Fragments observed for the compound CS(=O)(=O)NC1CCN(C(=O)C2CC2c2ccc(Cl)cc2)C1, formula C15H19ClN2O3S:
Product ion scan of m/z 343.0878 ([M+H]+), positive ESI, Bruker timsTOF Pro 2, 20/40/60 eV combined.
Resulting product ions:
115.055 = 26.8 C9H7+; 116.062 = 23.8 C9H8+; 144.057 = 100.0; 165.070 = 47.3; 179.026 = 31.9 C10H8ClO+; 343.088 = 19.6 C15H20ClN2O3S+
CCS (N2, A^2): 178.2
